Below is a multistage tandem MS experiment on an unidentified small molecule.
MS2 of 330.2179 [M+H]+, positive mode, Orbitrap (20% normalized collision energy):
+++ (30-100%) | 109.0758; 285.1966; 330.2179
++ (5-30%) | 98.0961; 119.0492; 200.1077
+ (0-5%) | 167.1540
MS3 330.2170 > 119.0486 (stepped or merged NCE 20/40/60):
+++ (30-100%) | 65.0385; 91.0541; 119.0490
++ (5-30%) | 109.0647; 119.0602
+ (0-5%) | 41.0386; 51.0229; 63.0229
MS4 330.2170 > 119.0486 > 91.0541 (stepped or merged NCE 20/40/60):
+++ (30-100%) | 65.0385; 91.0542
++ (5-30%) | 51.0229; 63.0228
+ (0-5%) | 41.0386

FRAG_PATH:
C19H28N3O2+ -(C11H21N3O)-> C8H7O+ -(CO)-> C7H7+
Q: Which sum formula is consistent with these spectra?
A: C19H27N3O2
Q: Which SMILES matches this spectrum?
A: Cc1ccc(C(=O)N2CCC(C(N)=O)(N3CCCCC3)CC2)cc1
